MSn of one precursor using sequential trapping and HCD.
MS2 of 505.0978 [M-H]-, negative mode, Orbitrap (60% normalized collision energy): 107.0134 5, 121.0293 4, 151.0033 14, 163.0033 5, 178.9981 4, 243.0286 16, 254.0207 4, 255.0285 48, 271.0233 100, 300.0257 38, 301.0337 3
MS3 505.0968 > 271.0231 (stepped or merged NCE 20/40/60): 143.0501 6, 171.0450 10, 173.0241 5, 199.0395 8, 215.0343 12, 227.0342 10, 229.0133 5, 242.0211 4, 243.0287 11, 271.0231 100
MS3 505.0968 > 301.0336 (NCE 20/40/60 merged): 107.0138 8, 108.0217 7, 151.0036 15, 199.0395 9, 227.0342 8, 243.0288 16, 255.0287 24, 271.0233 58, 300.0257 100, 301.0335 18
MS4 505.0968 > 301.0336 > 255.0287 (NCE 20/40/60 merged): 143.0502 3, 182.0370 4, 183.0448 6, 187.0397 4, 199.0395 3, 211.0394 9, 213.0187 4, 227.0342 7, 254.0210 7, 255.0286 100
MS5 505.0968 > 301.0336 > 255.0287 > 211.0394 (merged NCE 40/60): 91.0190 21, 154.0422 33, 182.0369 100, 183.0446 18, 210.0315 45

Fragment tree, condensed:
C23H21O13- -(C9H14O7)-> C14H7O6-
C23H21O13- -(C8H12O6)-> C15H9O7- -(CH2O2)-> C14H7O5- -(CO2)-> C13H7O3-
Formula: C23H22O13
Smiles: CC(=O)OCC1OC(Oc2c(-c3ccc(O)c(O)c3)oc3cc(O)cc(O)c3c2=O)C(O)C(O)C1O
